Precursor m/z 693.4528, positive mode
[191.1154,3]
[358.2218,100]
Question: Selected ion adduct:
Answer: [2M+Na]+
Question: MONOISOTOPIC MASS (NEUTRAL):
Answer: 335.2321
Question: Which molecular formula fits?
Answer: C17H29N5O2
Question: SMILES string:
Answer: CC(C)C(=O)NC1CCN(C(=O)C(c2cncn2C)N(C)C)CC1
Question: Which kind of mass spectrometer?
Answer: Bruker timsTOF Pro 2
Question: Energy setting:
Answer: stepped 20/40/60 eV
Question: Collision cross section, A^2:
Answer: 258.4
